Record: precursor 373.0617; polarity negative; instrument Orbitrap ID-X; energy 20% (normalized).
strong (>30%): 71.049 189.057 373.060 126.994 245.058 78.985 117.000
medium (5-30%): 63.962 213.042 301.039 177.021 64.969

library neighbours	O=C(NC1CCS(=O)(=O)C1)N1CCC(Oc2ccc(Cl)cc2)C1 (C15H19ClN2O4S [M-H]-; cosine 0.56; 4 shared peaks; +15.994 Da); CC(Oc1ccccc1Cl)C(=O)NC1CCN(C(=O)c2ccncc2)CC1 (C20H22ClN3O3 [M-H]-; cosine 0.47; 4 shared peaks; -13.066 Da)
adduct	[M-H]-
neutral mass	374.0703
candidate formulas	C11H17F2N2O8P (-0.2 ppm), C15H19ClN2O5S (-3.6 ppm), C13H12F2N4O7 (+4.2 ppm), C10H16F2N4O7S (-4.8 ppm); 92 CHNOPSFCl formulas within 5 ppm
formula	C15H19ClN2O5S
name	2-(4-chlorophenoxy)-N'-[2-(1,1-dioxothiolan-3-yl)acetyl]propanehydrazide
smiles	CC(Oc1ccc(Cl)cc1)C(=O)NNC(=O)CC1CCS(=O)(=O)C1
